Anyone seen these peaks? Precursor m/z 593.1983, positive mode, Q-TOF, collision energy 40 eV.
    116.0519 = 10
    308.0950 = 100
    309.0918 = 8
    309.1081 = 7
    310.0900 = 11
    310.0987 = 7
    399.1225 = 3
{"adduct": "[2M+Na]+", "formula": "C13H19NO4S", "fragments": "116.0519 C5H10NS+", "smiles": "Cc1ccc(C2CCCN2S(=O)(=O)C2CCOC2)o1", "name": "2-(5-methylfuran-2-yl)-1-(oxolane-3-sulfonyl)pyrrolidine"}
